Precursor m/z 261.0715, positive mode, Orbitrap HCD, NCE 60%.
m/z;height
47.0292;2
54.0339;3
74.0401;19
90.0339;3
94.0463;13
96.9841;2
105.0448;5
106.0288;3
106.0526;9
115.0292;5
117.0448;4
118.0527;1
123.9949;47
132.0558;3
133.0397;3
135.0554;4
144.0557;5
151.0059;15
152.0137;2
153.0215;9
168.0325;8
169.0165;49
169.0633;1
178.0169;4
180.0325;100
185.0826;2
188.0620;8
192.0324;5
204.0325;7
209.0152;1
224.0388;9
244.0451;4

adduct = [M+H]+
formula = C10H11ClF2N4
smiles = c1(NCC(F)(F)CN)nc(C)c(C#N)cc1Cl
